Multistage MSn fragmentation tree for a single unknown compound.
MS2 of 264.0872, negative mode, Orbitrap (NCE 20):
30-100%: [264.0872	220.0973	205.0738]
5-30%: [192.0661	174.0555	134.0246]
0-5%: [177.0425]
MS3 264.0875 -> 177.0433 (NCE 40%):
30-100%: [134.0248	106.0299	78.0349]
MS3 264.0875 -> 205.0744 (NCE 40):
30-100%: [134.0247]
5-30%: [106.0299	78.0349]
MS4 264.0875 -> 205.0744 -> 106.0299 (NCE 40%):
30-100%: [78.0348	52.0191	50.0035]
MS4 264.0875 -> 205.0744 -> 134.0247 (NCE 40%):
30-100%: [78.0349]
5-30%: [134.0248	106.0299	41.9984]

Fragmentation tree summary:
C13H14NO5- -(C4H7O2)-> C9H7NO3-
C13H14NO5- -(C2H3O2)-> C11H11NO3- -(C5H7O2)-> C6H4NO-
C13H14NO5- -(C2H3O2)-> C11H11NO3- -(C4H7O)-> C7H4NO2-
Which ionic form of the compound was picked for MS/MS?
[M-H]-
Give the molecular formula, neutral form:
C13H15NO5
Structure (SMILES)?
COc1ccc(NC(=O)C2CCCO2)c(C(=O)O)c1
Name:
5-methoxy-2-[(2S)-oxolane-2-amido]benzoic acid
